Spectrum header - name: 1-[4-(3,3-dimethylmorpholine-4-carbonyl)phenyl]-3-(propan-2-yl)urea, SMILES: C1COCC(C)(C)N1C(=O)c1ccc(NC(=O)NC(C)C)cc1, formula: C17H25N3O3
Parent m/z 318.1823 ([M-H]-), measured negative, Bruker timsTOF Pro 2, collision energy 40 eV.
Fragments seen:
m/z | Int. | label
---: | ---: | ---:
84.009 | 4 | C3H2NO2-
92.051 | 20 | C6H6N-
131.062 | 10 | C8H7N2-
147.057 | 2 | C8H7N2O-
161.072 | 15 | C9H9N2O-
233.130 | 100 | C13H17N2O2-
